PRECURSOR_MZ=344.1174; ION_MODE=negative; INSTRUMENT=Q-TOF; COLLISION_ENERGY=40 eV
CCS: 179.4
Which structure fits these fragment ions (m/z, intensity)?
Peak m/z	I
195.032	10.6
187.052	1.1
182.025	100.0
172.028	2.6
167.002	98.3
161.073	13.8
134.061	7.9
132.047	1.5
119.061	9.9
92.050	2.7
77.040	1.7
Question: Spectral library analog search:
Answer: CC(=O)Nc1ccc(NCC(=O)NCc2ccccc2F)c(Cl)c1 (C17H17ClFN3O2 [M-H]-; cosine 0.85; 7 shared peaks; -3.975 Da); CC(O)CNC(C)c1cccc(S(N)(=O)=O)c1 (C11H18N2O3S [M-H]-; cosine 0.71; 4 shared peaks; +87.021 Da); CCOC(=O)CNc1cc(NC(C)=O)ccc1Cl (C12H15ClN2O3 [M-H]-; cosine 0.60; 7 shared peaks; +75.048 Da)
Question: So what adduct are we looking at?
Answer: [M-H]-
Question: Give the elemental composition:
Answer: C18H20ClN3O2
Question: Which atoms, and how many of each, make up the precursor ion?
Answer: C18H19ClN3O2-
Question: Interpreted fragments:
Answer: 195.032 C9H8ClN2O-, 167.002 C7H4ClN2O-, 161.073 C9H9N2O-
Question: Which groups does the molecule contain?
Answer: amide, aniline nitrogen, benzene ring, aryl chloride
Question: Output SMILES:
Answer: CC(=O)Nc1ccc(NCC(=O)NC(C)c2ccccc2)c(Cl)c1
Question: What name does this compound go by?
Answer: 2-[(2-chloro-4-acetamidophenyl)amino]-N-(1-phenylethyl)acetamide
